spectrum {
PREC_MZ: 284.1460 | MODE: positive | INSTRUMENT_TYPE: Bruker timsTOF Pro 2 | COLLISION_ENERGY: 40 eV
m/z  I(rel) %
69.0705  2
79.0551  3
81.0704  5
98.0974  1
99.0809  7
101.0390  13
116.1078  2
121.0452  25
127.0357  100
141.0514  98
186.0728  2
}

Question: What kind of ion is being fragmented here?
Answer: [M+H]+
Question: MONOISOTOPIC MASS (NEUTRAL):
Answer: 283.1384
Question: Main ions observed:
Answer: 141.0514 C8H7F2+, 127.0357 C7H5F2+, 121.0452 C8H6F+
Question: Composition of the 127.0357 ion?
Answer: C7H5F2+
Question: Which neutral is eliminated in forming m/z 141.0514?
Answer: C7H13NO2
Question: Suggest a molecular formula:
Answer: C15H19F2NO2
Question: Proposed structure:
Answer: CC(NC(=O)CCc1ccc(F)cc1F)C1CCOC1
